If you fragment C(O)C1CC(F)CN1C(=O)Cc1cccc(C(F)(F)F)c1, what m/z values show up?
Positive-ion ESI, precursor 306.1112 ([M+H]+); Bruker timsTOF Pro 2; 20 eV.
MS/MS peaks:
major (30-100%): 102.072, 120.082, 288.101, 306.112. moderate (5-30%): 159.042. minor (0-5%): 82.066.
